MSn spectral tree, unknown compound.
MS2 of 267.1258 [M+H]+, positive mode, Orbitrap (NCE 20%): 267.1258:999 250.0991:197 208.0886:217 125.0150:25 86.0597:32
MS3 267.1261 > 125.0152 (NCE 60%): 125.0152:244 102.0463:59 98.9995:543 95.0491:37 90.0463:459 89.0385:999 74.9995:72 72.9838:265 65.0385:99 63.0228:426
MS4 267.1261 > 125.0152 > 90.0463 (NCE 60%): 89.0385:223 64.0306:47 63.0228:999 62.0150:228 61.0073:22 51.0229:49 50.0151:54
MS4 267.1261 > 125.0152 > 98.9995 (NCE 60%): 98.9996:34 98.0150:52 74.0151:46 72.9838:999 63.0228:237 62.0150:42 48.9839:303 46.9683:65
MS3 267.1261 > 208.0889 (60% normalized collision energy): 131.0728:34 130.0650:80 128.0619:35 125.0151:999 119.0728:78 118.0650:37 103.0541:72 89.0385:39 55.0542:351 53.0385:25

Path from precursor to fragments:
C14H20ClN2O+ -(C7H14N2O)-> C7H6Cl+ -(Cl)-> C7H6+
C14H20ClN2O+ -(C7H14N2O)-> C7H6Cl+ -(C2H2)-> C5H4Cl+
C14H20ClN2O+ -(C2H5NO)-> C12H15ClN+
Q: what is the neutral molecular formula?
C14H19ClN2O
Inferred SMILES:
C1CC(NC(C)=O)CC(Cc2ccc(Cl)cc2)N1
